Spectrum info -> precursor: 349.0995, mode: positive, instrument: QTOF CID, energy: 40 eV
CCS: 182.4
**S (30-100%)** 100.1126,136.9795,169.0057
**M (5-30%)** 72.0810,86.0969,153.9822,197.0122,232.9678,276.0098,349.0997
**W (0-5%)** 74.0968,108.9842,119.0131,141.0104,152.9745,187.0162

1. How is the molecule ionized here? [M+H]+
2. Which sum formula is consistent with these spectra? C14H21ClN2O4S
3. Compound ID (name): methyl 2-chloro-4-{[2-(diethylamino)ethyl]sulfamoyl}benzoate
4. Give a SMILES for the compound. CCN(CC)CCNS(=O)(=O)c1ccc(C(=O)OC)c(Cl)c1
